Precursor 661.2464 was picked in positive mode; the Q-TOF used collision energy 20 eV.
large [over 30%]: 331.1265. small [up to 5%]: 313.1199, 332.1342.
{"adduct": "[2M+H]+", "formula": "C15H17F3N2O3", "fragments": "331.1265 C15H18F3N2O3+", "rdbe": "7"}
